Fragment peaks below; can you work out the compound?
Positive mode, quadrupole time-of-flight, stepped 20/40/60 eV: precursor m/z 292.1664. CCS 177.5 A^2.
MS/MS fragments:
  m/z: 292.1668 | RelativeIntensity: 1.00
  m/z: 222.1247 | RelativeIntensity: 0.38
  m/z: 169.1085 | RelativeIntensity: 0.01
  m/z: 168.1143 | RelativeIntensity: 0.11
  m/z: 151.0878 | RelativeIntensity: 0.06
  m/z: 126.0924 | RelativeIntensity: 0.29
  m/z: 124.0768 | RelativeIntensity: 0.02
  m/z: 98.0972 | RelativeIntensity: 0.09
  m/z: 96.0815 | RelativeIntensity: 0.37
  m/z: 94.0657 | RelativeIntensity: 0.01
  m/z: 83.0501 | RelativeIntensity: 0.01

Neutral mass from [M+H]+: 292.1664 - 1.0073 = 291.1591 Da.
10 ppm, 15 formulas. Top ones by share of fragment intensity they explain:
C8H21N9OS +0.5 ppm, 100%
C13H26NO4P -2.8 ppm, 99%
C15H21N3O3 +2.9 ppm, 99%
C9H22N7O2P +6.4 ppm, 100%
C8H18FN9O2 +8.2 ppm, 100%
Parsimony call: C15H21N3O3 (+2.9 ppm, RDBE 7) beats C8H21N9OS, which covers the fragments equally but needs more heteroatom kinds.
Which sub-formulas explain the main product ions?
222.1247 C11H16N3O2+, loss of C4H6O
168.1143 C8H14N3O+, loss of C7H8O2
151.0878 C8H11N2O+, loss of C7H11NO2
126.0924 C7H12NO+, loss of C8H10N2O2
98.0972 C6H12N+, loss of C9H10N2O3
96.0815 C6H10N+, loss of C9H12N2O3
Assign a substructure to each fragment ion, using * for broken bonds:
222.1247 *CC(*)c1nc(C2CN3CCCC3CO2)no1
126.0924 *C1CN2CCCC2CO1
98.0972 *CC1CCCN1C*
96.0815 *CC1CCCN1C*
Annotation: C1CC2COC(c3noc(C4CC45CCOC5)n3)CN2C1, C15H21N3O3
